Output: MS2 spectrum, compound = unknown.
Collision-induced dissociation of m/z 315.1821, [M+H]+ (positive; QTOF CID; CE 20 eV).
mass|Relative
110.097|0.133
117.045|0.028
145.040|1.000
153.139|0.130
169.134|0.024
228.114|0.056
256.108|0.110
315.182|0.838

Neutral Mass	314.1743
Precursor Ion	C17H23N4O2+
Formula	C17H22N4O2
Smiles	CCCNC(=O)C1CCN(C(=O)c2cccc3[nH]ncc23)CC1
